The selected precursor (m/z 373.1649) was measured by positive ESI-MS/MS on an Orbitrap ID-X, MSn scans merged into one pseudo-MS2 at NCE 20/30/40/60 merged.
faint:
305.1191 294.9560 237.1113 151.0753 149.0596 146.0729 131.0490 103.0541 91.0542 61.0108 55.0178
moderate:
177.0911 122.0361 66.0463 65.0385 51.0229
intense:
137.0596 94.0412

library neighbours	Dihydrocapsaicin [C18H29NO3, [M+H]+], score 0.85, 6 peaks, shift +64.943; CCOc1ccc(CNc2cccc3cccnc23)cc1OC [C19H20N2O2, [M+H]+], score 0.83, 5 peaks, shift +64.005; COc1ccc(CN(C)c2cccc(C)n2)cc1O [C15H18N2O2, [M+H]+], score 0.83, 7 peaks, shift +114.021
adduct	[M+H]+
neutral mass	372.1573
formula	C21H24O6
class	Furanoid lignans / Tetrahydrofuran lignans
np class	Shikimates and Phenylpropanoids > Lignans > Dibenzylbutyrolactone lignans
smiles	C1(Cc2ccc(OC)c(OC)c2)COC(=O)C1Cc1ccc(O)c(OC)c1
name	Arctigenin
